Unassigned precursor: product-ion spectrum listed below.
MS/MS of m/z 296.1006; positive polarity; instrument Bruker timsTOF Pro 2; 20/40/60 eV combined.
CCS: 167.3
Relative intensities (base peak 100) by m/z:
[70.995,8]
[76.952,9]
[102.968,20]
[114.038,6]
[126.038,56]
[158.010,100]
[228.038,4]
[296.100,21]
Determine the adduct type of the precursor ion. [M+H]+
Assigned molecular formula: C12H17N5S2
Compound: 1-cyclopentyl-5-{[(2-ethyl-1,3-thiazol-4-yl)methyl]sulfanyl}-1H-1,2,3,4-tetrazole
Enter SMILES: CCc1nc(CSc2nnnn2C2CCCC2)cs1
